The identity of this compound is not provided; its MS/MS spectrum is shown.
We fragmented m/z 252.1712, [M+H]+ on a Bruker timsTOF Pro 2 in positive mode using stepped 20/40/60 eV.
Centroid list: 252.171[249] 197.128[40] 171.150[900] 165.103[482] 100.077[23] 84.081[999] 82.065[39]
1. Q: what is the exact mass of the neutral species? 251.1634
2. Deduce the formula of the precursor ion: C13H22N3O2+
3. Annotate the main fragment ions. 197.128 C10H17N2O2+, 171.150 C9H19N2O+, 165.103 C9H13N2O+, 84.081 C5H10N+, 82.065 C5H8N+
4. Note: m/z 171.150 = C9H19N2O+
5. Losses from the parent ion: C4H9NO (morpholine) to 165.103
6. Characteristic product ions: 100.077 = methylene-morpholinium
7. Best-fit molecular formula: C13H21N3O2
8. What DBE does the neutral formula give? 5
9. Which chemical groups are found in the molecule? tertiary amine, urea, morpholine, pyrrolidine, alkyne
10. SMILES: C#CCNC(=O)N1CCCC1CN1CCOCC1
11. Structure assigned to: 2-[(morpholin-4-yl)methyl]-N-(prop-2-yn-1-yl)pyrrolidine-1-carboxamide
